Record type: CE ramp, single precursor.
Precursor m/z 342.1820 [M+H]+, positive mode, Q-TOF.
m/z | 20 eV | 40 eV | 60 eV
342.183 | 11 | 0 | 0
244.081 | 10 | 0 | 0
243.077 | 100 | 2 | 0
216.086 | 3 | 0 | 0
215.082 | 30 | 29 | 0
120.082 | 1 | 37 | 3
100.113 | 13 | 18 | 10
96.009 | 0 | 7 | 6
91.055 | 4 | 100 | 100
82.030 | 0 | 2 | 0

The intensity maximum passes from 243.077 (C13H11N2O3+) at low energy to 91.055 (C7H7+) at high energy.
FRAGMENTS	243.077 C13H11N2O3+; 215.082 C12H11N2O2+; 120.082 C8H10N+; 100.113 C6H14N+; 91.055 C7H7+
FORMULA	C19H23N3O3
SMILES	CC1CCN(C(=O)Cn2c(=O)ccn(Cc3ccccc3)c2=O)CC1
